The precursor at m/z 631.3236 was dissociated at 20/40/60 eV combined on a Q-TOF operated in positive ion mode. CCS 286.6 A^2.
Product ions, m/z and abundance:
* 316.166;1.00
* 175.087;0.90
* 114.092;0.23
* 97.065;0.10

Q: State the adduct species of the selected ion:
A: [2M+H]+
Q: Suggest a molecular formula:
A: C17H21N3O3
Q: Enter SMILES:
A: Cc1ccc(NC(=O)C(N)C2CCOCC2)cc1-c1ncco1
Q: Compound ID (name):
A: 2-amino-N-[4-methyl-3-(1,3-oxazol-2-yl)phenyl]-2-(oxan-4-yl)acetamide
